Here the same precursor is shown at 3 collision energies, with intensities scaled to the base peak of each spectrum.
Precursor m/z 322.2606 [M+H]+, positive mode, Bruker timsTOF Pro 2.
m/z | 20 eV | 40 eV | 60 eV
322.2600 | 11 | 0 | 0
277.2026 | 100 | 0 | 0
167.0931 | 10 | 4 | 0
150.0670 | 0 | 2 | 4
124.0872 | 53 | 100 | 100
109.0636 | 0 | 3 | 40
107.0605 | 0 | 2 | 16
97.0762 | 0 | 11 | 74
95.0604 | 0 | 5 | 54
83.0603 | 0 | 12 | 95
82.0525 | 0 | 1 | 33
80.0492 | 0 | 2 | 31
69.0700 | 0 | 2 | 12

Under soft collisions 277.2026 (C15H25N4O+) leads; under hard collisions 124.0872 (C6H10N3+) leads.
1. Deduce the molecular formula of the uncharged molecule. C17H31N5O
2. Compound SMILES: CN(C)C(CNC(=O)NC1CCC(C)(C)CC1)c1cnn(C)c1
